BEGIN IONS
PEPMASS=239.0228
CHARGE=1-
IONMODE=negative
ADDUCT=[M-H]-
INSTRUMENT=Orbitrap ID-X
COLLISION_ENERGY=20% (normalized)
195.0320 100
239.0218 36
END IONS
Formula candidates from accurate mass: C9H9N2O4P (+0.3 ppm), C10H9ClN2O3 (-0.4 ppm), C6H7F3N4OS (+3.4 ppm), C8H13FO3S2 (+4.4 ppm); 10 CHNOPSFCl formulas within 5 ppm. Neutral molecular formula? C10H9ClN2O3. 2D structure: c1c(N2CCNC2=O)ccc(Cl)c1C(=O)O.
